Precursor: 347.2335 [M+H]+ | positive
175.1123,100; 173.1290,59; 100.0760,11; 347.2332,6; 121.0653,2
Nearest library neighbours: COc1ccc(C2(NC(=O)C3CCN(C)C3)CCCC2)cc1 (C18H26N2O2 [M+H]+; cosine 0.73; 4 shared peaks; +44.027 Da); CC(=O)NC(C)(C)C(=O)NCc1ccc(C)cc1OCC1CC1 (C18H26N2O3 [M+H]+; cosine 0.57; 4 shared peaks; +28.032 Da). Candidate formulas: C20H30N2O3 (+1.7 ppm), C10H28F2N8O3 (+2.8 ppm), C18H29F3N2O (+8.7 ppm); 20 CHNOPSFCl formulas within 10 ppm. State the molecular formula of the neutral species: C20H30N2O3. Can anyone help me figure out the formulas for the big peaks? 175.1123 C12H15O+, 173.1290 C8H17N2O2+, 100.0760 C5H10NO+. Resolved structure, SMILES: COc1ccc(C2(NC(=O)C(C)CN3CCOCC3)CCCC2)cc1. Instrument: Bruker timsTOF Pro 2. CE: 20 eV. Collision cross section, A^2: 183.2.
